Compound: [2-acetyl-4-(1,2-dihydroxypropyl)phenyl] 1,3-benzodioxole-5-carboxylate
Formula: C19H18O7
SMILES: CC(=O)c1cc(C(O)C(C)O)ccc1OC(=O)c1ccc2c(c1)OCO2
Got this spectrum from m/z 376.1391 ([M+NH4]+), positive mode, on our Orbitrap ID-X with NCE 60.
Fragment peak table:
149.0232 <100>, 65.0384 <9>, 121.0280 <7>, 43.0177 <7>
